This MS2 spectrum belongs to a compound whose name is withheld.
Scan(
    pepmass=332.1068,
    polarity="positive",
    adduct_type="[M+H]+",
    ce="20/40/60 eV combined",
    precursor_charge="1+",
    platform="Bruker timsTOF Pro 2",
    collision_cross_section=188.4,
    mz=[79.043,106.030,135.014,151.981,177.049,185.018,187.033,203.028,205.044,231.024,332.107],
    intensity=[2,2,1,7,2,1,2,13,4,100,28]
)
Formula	C16H17N3O3S
Groups	amide, pyridine, thiophene
Smiles	c1(C(=O)NC2CCCOC2)sccc1NC(=O)c1ccncc1
